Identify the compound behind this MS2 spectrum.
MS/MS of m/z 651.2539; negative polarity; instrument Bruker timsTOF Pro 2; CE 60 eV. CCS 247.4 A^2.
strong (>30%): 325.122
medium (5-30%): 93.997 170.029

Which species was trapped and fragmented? [2M-H]-. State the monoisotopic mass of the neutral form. 326.1300. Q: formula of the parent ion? C30H43N4O8S2-. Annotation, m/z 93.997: CH4NO2S-. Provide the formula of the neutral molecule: C15H22N2O4S. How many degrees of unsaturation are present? 6. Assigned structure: CNS(=O)(=O)c1cccc(C(=O)NC2CCOC(C)(C)C2)c1.
